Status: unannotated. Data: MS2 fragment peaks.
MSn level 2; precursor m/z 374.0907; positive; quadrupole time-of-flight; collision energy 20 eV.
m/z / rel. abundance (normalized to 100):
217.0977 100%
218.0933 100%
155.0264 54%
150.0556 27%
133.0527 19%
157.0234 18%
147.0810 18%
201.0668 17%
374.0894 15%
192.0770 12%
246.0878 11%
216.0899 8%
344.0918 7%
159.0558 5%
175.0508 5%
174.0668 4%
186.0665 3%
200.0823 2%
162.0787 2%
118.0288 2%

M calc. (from [M+H]+): 374.0907 - 1.0073 = 373.0834 Da
Within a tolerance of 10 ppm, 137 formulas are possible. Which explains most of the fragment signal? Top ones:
C13H13F2N5O6 +0.1 ppm, 100%
C18H16ClN3O4 +1.3 ppm, 100%
C17H16N3O5P +1.8 ppm, 100%
C16H15N5O4S -2.8 ppm, 100%
Coverage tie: C18H16ClN3O4 and C13H13F2N5O6. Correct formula C18H16ClN3O4, mass error +1.3 ppm, RDBE 12.
MS2 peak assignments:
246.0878 C12H12N3O3+, loss of C6H5ClO
218.0933 C11H12N3O2+, loss of C7H5ClO2
192.0770 C9H10N3O2+, loss of C9H7ClO2
175.0508 C9H7N2O2+, loss of C9H10ClNO2
174.0668 C9H8N3O+, loss of C9H9ClO3
159.0558 C9H7N2O+, loss of C9H10ClNO3
155.0264 C8H8ClO+, loss of C10H9N3O3
150.0556 C8H8NO2+, loss of C10H9ClN2O2
Fragmentation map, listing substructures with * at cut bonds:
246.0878 *C(C)C(=O)Nc1nonc1-c1ccc(OC)cc1
218.0933 *c1ccc(-c2nonc2NC(=O)C(*)C)cc1
192.0770 *Nc1nonc1-c1ccc(OC)cc1
175.0508 *c1nonc1-c1ccc(OC)cc1
Taken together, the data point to COc1ccc(-c2nonc2NC(=O)C(C)Oc2ccccc2Cl)cc1 (C18H16ClN3O4).
